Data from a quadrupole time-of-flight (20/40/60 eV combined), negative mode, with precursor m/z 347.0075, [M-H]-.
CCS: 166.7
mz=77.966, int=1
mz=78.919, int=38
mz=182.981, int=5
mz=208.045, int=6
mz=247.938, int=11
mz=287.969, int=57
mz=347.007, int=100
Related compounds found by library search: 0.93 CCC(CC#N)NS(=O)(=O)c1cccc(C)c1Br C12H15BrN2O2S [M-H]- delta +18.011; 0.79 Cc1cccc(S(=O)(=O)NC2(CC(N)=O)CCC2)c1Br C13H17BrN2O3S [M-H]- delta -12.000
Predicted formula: C12H17BrN2O3S
Peak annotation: 287.969 C10H11BrNO2S-; 247.938 C7H7BrNO2S-; 78.919 Br-
Structure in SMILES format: Cc1ccc(S(=O)(=O)NC(C)(C)CC(N)=O)c(Br)c1
